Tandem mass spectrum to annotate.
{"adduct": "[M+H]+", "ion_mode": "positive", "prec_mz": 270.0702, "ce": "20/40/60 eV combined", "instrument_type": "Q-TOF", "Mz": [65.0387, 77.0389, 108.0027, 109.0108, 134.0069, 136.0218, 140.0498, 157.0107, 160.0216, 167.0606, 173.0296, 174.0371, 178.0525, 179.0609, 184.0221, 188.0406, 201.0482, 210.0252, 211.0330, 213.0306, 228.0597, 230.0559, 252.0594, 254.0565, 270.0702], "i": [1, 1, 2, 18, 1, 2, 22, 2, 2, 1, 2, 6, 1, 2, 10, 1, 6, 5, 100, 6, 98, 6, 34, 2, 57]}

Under [M+H]+, neutral M equals 270.0702 - 1.0073 = 269.0629 Da.
A 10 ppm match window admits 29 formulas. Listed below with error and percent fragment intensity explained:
C8H10F3N3O4 +2.2 ppm, 81%
C14H11N3OS +2.4 ppm, 95%
C7H8FN9S +8.1 ppm, 85%
Discriminating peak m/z 252.0594: C14H11N3OS explains as C14H10N3S+; C7H8FN9S has no candidate.
Looks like C14H11N3OS is the answer: fragments fit, +2.4 ppm, RDBE 11.
Main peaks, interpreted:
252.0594 C14H10N3S+, loss of water (H2O)
228.0597 C12H10N3S+, loss of ketene (C2H2O)
211.0330 C12H7N2S+, loss of C2H5NO
210.0252 C12H6N2S+, loss of C2H6NO
Pieces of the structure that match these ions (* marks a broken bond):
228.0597 *Nc1ccc(-c2nc3ccccc3s2)cn1
211.0330 *c1ccc(-c2nc3ccccc3s2)cn1
210.0252 *c1ccc(-c2nc3ccccc3s2)cn1
Pretty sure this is CC(=O)Nc1ccc(-c2nc3ccccc3s2)cn1 - formula checks out as C14H11N3OS.
Positional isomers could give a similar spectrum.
